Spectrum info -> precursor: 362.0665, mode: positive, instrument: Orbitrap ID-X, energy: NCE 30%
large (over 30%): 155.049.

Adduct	[M+H-H2O]+
Neutral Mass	379.0701
Formula	C21H17NO2S2
Fragments	155.049 C11H7O+
Rdbe	14
Smiles	O=C(NCC(O)(c1ccsc1)c1cccs1)c1cccc2ccccc12
